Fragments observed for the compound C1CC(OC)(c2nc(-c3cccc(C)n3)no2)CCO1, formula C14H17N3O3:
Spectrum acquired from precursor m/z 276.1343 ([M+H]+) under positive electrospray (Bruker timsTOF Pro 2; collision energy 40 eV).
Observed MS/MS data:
65.039[5] C5H5+, 83.049[9] C5H7O+, 85.065[100] C5H9O+, 87.080[2] C5H11O+, 92.050[40] C6H6N+, 97.066[3] C6H9O+, 115.076[40] C6H11O2+, 119.062[2], 186.104[2] C11H12N3+, 214.098[4] C12H12N3O+
